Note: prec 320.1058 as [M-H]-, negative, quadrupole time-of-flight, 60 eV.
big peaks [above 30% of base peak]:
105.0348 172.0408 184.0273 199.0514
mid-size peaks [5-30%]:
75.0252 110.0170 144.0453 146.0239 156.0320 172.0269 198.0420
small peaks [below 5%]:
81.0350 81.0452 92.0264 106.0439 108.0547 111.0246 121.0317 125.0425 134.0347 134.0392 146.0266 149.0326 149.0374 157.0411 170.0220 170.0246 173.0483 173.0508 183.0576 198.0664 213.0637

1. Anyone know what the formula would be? C15H16FN3O4
2. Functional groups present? carboxylic acid, amide, methoxy, benzene ring, pyrazole, aryl fluoride
3. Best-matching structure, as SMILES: COc1ccc(C(=O)Nc2cnn(C(C)(C)C(=O)O)c2)c(F)c1
4. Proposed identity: 2-[4-(2-fluoro-4-methoxybenzamido)-1H-pyrazol-1-yl]-2-methylpropanoic acid
